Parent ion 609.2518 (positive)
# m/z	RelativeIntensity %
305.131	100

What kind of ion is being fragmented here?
[2M+H]+
Molecular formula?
C16H17FN2O3
Instrument:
Bruker timsTOF Pro 2
Which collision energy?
20 eV
CCS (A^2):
235.3
